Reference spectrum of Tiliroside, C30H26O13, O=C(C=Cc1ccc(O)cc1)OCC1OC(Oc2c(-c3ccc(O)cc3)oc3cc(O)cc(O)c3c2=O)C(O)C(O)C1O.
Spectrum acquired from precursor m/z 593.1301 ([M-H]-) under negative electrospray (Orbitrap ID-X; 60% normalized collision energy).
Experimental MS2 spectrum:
DOMINANT (above 30% of base peak): 284.0315 255.0288 285.0395 227.0340 | INTERMEDIATE (5-30%): 145.0287 229.0495 256.0368 257.0445 151.0028 | MINOR (below 5%): 119.0495 213.0547 163.0027
